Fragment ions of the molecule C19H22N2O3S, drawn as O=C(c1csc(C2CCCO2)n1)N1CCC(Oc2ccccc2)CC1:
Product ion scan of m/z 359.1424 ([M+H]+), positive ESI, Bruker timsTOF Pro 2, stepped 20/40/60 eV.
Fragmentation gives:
strong (>30%): 182.028 [C8H8NO2S+] 265.102 [C13H17N2O2S+] 359.143 [C19H23N2O3S+]
medium (5-30%): 71.051 [C4H7O+] 211.055
weak (<5%): 111.986 [C4H2NOS+] 200.039
